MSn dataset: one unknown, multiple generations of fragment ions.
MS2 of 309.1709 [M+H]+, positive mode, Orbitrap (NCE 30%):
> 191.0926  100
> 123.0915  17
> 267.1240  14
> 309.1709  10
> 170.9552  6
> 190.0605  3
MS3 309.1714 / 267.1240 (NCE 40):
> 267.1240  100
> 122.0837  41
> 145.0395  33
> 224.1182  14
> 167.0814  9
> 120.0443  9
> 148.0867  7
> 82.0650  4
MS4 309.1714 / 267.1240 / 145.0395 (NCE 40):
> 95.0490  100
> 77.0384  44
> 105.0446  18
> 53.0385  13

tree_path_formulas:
C18H21N4O+, minus C3H6 gives C15H15N4O+
What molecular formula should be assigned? C18H20N4O. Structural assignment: c12ncc(-c3nc(CC(C)c4ccccc4)no3)n1CCCC2.
